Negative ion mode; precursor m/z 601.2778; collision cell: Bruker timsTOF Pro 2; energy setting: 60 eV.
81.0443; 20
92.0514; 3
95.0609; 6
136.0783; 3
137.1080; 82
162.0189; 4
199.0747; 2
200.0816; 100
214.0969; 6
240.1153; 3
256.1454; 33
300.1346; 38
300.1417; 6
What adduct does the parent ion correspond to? [2M-H]-. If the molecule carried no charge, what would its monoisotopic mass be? 301.1426. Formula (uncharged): C16H19N3O3. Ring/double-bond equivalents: 9. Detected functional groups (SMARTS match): carboxylic acid; amide; benzene ring; pyrazole. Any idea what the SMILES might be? Cc1c(C(=O)Nc2cccc(C(=O)O)c2)cnn1CC(C)C.
